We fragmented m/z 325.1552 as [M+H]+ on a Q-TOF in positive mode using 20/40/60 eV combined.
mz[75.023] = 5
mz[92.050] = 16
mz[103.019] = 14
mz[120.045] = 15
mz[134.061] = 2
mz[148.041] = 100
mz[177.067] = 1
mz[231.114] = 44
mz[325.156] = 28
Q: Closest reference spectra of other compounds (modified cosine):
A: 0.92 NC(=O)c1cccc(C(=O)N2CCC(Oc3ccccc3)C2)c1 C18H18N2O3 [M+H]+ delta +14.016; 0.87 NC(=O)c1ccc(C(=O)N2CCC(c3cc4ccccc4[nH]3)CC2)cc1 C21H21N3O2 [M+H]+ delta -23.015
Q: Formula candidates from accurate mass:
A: C13H26Cl2N4O (-1.4 ppm), C19H20N2O3 (+1.6 ppm), C16H21FN2O4 (-1.9 ppm), C14H18F2N6O (-9.5 ppm); 42 CHNOPSFCl formulas within 10 ppm
Q: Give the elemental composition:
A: C19H20N2O3
Q: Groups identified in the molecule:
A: amide; benzene ring; piperidine
Q: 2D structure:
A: NC(=O)c1cccc(C(=O)N2CCC(Oc3ccccc3)CC2)c1
